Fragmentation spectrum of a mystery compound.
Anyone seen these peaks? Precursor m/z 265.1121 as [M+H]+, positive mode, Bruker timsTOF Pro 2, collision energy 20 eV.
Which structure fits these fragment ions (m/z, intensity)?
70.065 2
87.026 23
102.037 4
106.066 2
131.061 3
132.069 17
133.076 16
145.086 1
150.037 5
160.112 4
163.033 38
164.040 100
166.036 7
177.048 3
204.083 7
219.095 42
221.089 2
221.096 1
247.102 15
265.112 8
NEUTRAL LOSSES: H2O (water) to 247.102
FORMULA: C12H16N4OS
SMILES: Cc1ccc(-n2nnnc2SCC(C)(C)O)cc1
